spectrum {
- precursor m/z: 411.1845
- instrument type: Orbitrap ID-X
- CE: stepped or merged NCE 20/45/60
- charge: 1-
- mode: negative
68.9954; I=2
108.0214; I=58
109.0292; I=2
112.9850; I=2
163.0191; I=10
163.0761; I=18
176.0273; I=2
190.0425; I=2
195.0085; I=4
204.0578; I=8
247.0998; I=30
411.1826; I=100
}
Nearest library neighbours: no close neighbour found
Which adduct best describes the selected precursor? [M-H]-
Candidate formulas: C24H29ClN2O2 (0.0 ppm), C15H25FN10OS (+0.1 ppm), C15H31ClFN6O2P (-0.2 ppm), C16H33ClN4O4S (+1.6 ppm), C14H30ClFN8OS (-4.4 ppm); 54 CHNOPSFCl formulas within 5 ppm
Proposed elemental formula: C24H29ClN2O2
Compound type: Organoheterocyclic compounds > Indoles and derivatives > Indoles
Write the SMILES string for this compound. CC(C)(Cc1c[nH]c2ccc(Cl)cc12)NCCOc1ccccc1OCC1CC1
